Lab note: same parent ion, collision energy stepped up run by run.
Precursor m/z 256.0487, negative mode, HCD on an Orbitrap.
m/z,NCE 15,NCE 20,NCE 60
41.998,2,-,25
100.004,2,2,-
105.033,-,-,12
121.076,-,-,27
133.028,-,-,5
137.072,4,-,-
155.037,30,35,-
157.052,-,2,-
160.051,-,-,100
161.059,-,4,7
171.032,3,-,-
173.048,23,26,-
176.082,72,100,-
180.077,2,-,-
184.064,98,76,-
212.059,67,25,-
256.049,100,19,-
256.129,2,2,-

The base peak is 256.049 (C10H11ClN3O3-) when the collision energy is low and 160.051 (C8H6N3O-) when it is high.
1. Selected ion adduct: [M-H]-
2. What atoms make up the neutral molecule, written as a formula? C10H12ClN3O3
3. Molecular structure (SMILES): CC(C)c1ncc(Cl)c(C(=O)NCC(=O)O)n1
